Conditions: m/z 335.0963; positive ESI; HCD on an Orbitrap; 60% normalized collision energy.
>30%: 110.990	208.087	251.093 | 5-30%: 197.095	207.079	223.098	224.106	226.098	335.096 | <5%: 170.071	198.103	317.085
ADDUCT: [M+H]+
NEUTRAL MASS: 334.0888
PRECURSOR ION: C18H15N4OS+
FRAGMENTS: 251.093 C14H11N4O+; 223.098 C13H11N4+; 208.087 C13H10N3+; 110.990 C5H3OS+
FORMULA: C18H14N4OS
RDBE: 14
GROUPS: amide, benzene ring, thiophene, imidazole, pyrimidine
SMILES: Cc1c(-c2cccc(NC(=O)c3cccs3)c2)nc2ncccn12
